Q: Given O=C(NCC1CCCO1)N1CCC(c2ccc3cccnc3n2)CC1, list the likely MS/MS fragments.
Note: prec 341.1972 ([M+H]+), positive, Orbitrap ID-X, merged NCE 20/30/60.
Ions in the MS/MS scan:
strong (>30%): 197.1072 214.1339 240.1130 341.1968
medium (5-30%): 122.0239 153.1023 168.0682 169.0760 170.0838 182.0838 195.0916 273.1346
weak (<5%): 95.0605 132.0680 135.0920 178.0982 181.0760 183.0917 191.0815
